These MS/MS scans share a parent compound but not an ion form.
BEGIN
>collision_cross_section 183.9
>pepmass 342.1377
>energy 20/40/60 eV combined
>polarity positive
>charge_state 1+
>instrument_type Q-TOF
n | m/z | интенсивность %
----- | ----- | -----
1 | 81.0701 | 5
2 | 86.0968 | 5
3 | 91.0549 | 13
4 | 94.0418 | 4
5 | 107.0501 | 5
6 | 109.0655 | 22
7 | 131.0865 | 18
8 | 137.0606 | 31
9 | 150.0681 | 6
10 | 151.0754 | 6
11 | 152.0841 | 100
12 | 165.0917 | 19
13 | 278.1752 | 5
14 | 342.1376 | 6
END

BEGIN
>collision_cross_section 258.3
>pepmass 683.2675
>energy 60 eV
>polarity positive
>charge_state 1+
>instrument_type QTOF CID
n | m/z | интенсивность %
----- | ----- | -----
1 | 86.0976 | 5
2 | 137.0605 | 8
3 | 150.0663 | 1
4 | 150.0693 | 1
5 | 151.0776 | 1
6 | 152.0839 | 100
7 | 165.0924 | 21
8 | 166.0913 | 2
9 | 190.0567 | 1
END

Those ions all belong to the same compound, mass 341.1304 from 342.1377 as [M+H]+; 341.1301 from 683.2675 as [2M+H]+.
Question: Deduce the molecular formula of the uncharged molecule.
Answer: C16H23NO5S
Question: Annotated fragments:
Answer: from the [M+H]+ precursor, 152.0841 C9H12O2+, 151.0754 C9H11O2+, 137.0606 C8H9O2+, 109.0655 C7H9O+, 91.0549 C7H7+
Question: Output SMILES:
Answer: COc1cc(C)c(S(=O)(=O)CC(=O)NC2CCCC2)cc1OC
